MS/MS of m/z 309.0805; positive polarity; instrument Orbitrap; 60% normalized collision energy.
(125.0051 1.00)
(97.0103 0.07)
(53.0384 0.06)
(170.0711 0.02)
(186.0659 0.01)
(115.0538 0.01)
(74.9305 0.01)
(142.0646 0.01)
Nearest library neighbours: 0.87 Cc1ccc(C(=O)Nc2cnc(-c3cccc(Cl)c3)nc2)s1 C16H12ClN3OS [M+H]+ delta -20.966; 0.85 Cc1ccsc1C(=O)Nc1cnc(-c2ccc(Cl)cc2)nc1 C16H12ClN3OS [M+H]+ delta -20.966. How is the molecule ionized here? [M+H]+. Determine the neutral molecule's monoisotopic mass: 308.0732. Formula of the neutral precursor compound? C16H12N4OS. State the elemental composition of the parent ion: C16H13N4OS+. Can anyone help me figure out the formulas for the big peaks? 97.0103 C5H5S+. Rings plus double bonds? 13. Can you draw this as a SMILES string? c1cc(-c2cccc(-c3noc(-c4ccc(C)s4)n3)c2)[nH]n1. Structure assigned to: 5-(5-METHYLTHIOPHEN-2-YL)-3-[3-(1H-PYRAZOL-5-YL)PHENYL]-1,2,4-OXADIAZOLE.
